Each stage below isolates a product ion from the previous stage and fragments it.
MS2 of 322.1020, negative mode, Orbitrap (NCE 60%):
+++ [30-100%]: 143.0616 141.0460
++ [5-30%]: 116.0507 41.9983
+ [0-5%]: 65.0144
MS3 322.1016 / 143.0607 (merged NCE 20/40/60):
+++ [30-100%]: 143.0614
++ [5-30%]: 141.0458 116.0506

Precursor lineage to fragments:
C18H16N3OS-, minus C9H9NOS gives C9H7N2-
ADDUCT	[M-H]-
FORMULA	C18H17N3OS
SMILES	C(=O)(NN=Cc1c[nH]c2ccccc12)c1csc2c1CCCC2
